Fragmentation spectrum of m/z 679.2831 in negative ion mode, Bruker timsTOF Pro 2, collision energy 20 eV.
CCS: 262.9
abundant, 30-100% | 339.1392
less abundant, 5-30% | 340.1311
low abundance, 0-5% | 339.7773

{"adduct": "[2M-H]-", "formula": "C16H24N2O4S"}
